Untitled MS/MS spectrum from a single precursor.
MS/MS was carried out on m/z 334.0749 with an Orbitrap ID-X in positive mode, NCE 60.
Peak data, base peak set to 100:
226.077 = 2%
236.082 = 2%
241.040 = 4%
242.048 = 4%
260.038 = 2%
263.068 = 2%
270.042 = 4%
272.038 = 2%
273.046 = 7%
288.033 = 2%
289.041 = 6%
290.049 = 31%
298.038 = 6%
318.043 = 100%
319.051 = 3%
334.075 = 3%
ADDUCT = [M+H]+
FORMULA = C16H13ClFN3O2
SMILES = COc1cc2ncnc(Nc3ccc(Cl)cc3F)c2cc1OC
